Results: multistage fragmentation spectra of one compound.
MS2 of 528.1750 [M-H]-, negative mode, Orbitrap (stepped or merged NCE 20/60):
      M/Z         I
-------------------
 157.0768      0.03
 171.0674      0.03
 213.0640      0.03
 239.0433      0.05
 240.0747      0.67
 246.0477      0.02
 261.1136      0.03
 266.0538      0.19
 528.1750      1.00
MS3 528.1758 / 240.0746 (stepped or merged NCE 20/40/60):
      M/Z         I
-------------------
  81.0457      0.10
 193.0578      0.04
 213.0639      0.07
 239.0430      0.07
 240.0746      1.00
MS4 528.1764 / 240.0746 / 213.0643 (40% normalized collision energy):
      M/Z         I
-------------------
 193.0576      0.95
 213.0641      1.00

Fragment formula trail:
C28H21F3N7O-, minus C17H12N4O gives C11H9F3N3-, minus CHN gives C10H8F3N2-
What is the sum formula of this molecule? C28H22F3N7O. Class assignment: Benzenoids > Benzene and substituted derivatives > Anilides. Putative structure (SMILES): Cc1cn(-c2cc(NC(=O)c3ccc(C)c(Nc4nccc(-c5cccnc5)n4)c3)cc(C(F)(F)F)c2)cn1. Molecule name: Nilotinib.
